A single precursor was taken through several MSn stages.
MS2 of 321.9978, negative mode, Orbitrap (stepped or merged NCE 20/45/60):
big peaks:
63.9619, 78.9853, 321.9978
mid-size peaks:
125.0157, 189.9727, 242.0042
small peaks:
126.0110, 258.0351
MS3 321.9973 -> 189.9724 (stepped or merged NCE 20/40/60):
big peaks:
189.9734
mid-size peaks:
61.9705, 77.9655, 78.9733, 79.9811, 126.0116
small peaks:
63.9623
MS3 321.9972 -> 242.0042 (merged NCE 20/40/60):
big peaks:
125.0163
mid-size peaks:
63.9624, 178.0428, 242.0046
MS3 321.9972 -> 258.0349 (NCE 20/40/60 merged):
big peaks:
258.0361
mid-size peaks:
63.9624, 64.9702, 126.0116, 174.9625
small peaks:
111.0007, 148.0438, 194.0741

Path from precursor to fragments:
C11H13ClNO4S2- -(C5H8O2S)-> C6H5ClNO2S-
C11H13ClNO4S2- -(CH4O2S)-> C10H9ClNO2S-
C11H13ClNO4S2- -(O2S)-> C11H13ClNO2S-
Precursor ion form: [M-H]-. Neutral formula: C11H14ClNO4S2. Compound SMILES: CC1(NS(=O)(=O)c2ccc(Cl)cc2)CCS(=O)(=O)C1.
